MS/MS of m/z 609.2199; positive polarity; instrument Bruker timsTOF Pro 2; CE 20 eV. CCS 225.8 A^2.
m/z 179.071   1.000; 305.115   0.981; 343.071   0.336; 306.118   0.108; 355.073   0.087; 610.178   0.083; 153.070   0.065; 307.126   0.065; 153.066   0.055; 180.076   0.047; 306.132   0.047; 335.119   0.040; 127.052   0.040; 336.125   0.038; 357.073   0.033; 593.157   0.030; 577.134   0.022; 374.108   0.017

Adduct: [2M+H]+
Formula: C15H16N2O5
Fragments: 179.071 C10H11O3+, 153.066 C7H9N2O2+, 127.052 C5H7N2O2+
Smiles: Cc1ocnc1C(=O)NC(C)c1ccc(OCC(=O)O)cc1
